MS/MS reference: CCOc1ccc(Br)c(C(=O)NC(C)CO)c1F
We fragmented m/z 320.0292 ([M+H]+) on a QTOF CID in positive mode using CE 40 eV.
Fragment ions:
m=160.9401 h=14
m=188.9346 h=27
m=216.9299 h=100
m=244.9614 h=24
